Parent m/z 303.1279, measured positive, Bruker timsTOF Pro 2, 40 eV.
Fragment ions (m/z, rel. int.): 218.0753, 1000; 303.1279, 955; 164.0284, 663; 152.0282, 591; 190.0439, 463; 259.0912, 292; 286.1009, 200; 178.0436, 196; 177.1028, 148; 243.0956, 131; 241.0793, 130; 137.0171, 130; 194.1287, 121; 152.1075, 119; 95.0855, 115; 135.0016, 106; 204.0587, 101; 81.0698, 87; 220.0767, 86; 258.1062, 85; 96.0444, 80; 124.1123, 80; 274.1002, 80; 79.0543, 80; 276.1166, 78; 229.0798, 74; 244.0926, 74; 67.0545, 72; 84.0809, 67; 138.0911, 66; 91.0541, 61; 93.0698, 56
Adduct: [M+H]+
Neutral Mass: 302.1201
Precursor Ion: C15H19N4OS+
Fragments: 218.0753 C11H12N3S+, 164.0284 C7H6N3S+, 152.0282 C6H6N3S+
Formula: C15H18N4OS
Rdbe: 9
Groups: lactam; aniline nitrogen; piperidine; thiophene; pyrimidine
Smiles: O=C1CC(C2CCCCN2c2ncnc3sccc23)CN1
